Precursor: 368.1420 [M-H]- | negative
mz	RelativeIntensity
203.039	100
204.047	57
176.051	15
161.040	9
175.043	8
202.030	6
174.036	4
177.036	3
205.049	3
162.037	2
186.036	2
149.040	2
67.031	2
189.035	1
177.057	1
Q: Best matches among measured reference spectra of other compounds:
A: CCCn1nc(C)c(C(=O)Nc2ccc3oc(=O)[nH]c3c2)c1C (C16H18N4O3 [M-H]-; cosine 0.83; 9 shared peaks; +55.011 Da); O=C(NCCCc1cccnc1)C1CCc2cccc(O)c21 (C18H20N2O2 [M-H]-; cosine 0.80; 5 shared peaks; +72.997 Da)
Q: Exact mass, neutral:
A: 369.1489
Q: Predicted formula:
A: C20H20FN3O3
Q: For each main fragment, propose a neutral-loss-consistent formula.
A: 204.047 C11H7FNO2-, 203.039 C11H6FNO2-, 176.051 C10H7FNO-
Q: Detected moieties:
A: amide; alcohol; benzene ring; furan; imidazole; aryl fluoride
Q: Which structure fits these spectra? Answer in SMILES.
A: O=C(NC1CC(Cn2ccnc2)CC1O)c1cc(F)ccc1-c1ccoc1
Q: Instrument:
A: Bruker timsTOF Pro 2
Q: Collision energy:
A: 40 eV
Q: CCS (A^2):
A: 188.9
